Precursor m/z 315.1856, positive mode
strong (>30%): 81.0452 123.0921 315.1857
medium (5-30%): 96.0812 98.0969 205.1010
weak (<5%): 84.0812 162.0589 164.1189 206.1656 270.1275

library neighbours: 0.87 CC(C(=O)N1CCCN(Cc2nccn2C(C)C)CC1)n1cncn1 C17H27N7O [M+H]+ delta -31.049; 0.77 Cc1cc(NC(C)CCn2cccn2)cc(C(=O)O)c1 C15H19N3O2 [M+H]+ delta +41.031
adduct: [M+H]+
neutral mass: 314.1776
formula: C14H26N4O2S
fragments: 205.1010 C8H17N2O2S+; 123.0921 C7H11N2+; 98.0969 C6H12N+; 96.0812 C6H10N+; 81.0452 C4H5N2+
smiles: C1CCN(Cc2nccn2C(C)C)CC1S(=O)(=O)N(C)C
instrument: Bruker timsTOF Pro 2
collision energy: 20/40/60 eV combined
ccs: 171.6
